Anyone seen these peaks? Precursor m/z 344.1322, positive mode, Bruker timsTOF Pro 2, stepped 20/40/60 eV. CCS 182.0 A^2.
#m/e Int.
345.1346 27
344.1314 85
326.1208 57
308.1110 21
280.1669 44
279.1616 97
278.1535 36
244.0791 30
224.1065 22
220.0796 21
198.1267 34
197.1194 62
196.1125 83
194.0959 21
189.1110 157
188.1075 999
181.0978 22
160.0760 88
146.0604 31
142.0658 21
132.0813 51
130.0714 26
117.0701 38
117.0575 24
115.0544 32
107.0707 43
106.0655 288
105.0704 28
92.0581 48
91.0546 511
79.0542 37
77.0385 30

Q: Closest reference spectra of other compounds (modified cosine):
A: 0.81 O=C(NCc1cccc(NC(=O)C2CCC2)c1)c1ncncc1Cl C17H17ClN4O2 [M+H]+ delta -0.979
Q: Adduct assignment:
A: [M+H]+
Q: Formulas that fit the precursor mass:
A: C14H16F3N5O2 (-2.0 ppm), C19H21NO3S (+2.1 ppm), C12H21F3N3O3P (-6.8 ppm); 63 CHNOPSFCl formulas within 10 ppm
Q: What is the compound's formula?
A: C19H21NO3S
Q: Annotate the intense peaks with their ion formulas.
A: 326.1208 C19H20NO2S+, 188.1075 C12H14NO+, 160.0760 C10H10NO+, 106.0655 C7H8N+, 91.0546 C7H7+
Q: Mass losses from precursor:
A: H2O (water) to 326.1208
Q: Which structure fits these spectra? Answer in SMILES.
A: O=C(Nc1cccc(CS(=O)(=O)Cc2ccccc2)c1)C1CCC1
